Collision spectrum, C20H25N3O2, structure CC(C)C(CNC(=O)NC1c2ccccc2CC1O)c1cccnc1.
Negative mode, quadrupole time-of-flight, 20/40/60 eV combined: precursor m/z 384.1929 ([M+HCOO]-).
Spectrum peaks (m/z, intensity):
MZ,rel. int.,label
320.1764,100,C20H22N3O-
130.0661,97,C9H8N-
338.1874,63,C20H24N3O2-
148.0764,24,C9H10NO-
191.0830,5,C10H11N2O2-
384.1932,4,
173.0708,3,C10H9N2O-
128.0508,2,C9H6N-
Collision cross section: 205.5
